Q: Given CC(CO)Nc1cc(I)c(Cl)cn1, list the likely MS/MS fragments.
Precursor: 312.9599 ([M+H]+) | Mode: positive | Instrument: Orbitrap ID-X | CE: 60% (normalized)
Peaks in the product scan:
(41.0386, 34)
(59.0490, 70)
(93.0445, 41)
(101.0024, 59)
(127.0055, 34)
(127.0180, 23)
(128.0133, 1000)
(133.0758, 38)
(153.0210, 46)
(167.0368, 49)
(168.0446, 205)
(253.9101, 36)
(254.9177, 447)
(294.9491, 41)
